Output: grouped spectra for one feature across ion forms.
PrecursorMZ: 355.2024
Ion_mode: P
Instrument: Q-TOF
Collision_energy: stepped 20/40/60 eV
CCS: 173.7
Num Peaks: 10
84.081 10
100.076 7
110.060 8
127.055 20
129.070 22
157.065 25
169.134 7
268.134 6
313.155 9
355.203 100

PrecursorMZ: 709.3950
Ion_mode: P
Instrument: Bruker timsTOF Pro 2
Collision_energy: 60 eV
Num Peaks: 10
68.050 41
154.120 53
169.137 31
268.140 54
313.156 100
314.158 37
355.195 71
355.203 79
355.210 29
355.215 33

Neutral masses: 354.1951 from 355.2024 as [M+H]+; 354.1939 from 709.3950 as [2M+H]+.
Q: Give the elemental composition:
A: C21H26N2O3
Q: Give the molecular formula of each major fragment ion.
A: from the [2M+H]+ precursor, 355.203 C21H27N2O3+, 313.156 C18H21N2O3+, 68.050 C4H6N+
Q: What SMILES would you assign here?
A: CC1CN(C(=O)COc2ccc3ccccc3c2)CC1N1CCOCC1
